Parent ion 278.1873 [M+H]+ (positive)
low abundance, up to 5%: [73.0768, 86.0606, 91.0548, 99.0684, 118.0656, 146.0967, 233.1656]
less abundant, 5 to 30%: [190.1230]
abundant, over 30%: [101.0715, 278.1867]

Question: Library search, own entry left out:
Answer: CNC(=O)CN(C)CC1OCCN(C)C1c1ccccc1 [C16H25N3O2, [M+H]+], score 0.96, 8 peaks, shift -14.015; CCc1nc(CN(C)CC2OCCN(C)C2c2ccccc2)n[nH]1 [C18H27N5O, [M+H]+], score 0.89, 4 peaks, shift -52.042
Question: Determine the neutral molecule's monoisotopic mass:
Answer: 277.1790
Question: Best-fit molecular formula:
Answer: C15H23N3O2
Question: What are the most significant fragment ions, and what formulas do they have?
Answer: 190.1230 C12H16NO+, 118.0656 C8H8N+, 101.0715 C4H9N2O+, 99.0684 C5H9NO+, 73.0768 C3H9N2+
Question: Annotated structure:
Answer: CN(CC(N)=O)CC1OCCN(C)C1c1ccccc1
Question: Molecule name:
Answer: 2-[methyl({[(2S,3S)-4-methyl-3-phenylmorpholin-2-yl]methyl})amino]acetamide
Question: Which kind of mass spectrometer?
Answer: Bruker timsTOF Pro 2
Question: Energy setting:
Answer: stepped 20/40/60 eV
